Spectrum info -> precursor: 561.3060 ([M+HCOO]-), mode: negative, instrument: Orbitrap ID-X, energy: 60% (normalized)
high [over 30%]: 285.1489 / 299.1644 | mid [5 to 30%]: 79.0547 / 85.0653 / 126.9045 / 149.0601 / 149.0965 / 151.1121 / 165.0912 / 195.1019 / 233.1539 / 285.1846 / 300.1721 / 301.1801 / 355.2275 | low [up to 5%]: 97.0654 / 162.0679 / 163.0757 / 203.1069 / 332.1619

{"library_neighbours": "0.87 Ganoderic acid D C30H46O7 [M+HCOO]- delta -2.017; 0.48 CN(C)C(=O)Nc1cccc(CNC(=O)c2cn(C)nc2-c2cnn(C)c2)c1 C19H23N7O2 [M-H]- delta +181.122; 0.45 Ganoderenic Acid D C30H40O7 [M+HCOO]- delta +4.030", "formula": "C30H44O7", "class": "Lipids and lipid-like molecules > Prenol lipids > Triterpenoids", "name": "Ganoderic acid A", "smiles": "CC(CC(=O)CC(C)C1CC(O)C2(C)C3=C(C(=O)CC12C)C1(C)CCC(=O)C(C)(C)C1CC3O)C(=O)O", "reported_from": "Ganoderma lucidum, Ganoderma sinense"}
